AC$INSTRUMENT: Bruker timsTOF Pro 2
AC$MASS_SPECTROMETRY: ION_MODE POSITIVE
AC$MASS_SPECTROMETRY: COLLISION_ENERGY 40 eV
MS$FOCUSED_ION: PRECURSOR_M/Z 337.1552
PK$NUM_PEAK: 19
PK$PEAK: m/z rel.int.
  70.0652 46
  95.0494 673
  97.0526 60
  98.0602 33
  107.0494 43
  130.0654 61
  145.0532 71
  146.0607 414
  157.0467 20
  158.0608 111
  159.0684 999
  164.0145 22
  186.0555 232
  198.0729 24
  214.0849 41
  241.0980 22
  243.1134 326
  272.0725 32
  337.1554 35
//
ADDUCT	[M+H]+
NEUTRAL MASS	336.1474
PRECURSOR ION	C20H21N2O3+
FRAGMENTS	159.0684 C10H9NO+; 146.0607 C9H8NO+; 95.0494 C6H7O+
FORMULA	C20H20N2O3
RDBE	12
GROUPS	amide; benzene ring; pyridine; furan
SMILES	Cc1ccc(CN(C(=O)Cn2ccc(=O)c3ccccc32)C2CC2)o1
